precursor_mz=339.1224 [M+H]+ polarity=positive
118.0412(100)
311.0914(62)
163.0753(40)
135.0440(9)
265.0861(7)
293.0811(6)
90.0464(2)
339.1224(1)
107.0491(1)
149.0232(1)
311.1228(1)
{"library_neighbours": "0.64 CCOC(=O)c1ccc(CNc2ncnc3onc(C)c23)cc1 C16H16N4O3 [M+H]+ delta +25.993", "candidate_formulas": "C18H20F2O2S (-0.2 ppm), C14H11FN10 (-0.3 ppm), C12H19F5O5 (-0.4 ppm), C20H18O5 (-0.9 ppm), C16H14F4N4 (-1.0 ppm); 40 CHNOPSFCl formulas within 5 ppm", "formula": "C20H18O5", "precursor_ion": "C20H19O5+", "fragments": "311.0914 C18H15O5+, 163.0753 C10H11O2+, 118.0412 C8H6O+", "neutral_losses": "C2H4 (ethylene) to 311.0914", "groups": "ester; benzene ring", "smiles": "CCOC(=O)c1ccc(COc2ccc3c(C)cc(=O)oc3c2)cc1", "instrument": "Orbitrap ID-X", "collision_energy": "NCE 30%"}
